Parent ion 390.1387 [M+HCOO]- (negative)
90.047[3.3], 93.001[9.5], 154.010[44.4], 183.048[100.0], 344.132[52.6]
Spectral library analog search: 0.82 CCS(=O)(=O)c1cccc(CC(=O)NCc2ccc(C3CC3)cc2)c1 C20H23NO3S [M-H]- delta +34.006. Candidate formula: C19H23NO3S. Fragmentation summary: 344.132 C19H22NO3S-, 183.048 C9H11O2S-, 154.010 C7H6O2S-, 93.001 C2H5O2S-, 90.047 C7H6-. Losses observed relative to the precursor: CH2O2 (formic acid from the adduct) to 344.132. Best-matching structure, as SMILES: CCc1ccc(CNC(=O)Cc2cccc(S(=O)(=O)CC)c2)cc1. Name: 2-[3-(ethanesulfonyl)phenyl]-N-[(4-ethylphenyl)methyl]acetamide. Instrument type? Bruker timsTOF Pro 2. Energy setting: 20/40/60 eV combined. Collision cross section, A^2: 190.2.
